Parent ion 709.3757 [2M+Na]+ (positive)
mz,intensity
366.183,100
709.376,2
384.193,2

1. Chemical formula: C16H29N3O3S
2. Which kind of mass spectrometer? Bruker timsTOF Pro 2
3. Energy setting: stepped 20/40/60 eV
4. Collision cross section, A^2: 278.8
